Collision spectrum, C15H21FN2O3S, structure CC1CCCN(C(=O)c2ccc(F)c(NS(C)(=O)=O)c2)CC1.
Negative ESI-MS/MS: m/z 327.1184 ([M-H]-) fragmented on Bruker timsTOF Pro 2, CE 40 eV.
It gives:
TALL [> 30 %]: 249.141 [C14H18FN2O-]; 248.133 [C14H17FN2O-] | MEDIUM [5–30 %]: 327.118 [C15H20FN2O3S-]; 228.126 [C14H16N2O-]; 227.119 [C14H15N2O-]; 76.970 [CHO2S-]; 136.020 [C7H3FNO-]; 247.125 [C14H16FN2O-]; 117.021 [C7H3NO-] | SHORT [≤ 5 %]: 110.041 [C6H5FN-]; 259.145; 231.150 [C14H19N2O-]; 89.027 [C6H3N-]; 221.146 [C13H18FN2-]
CCS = 175.9
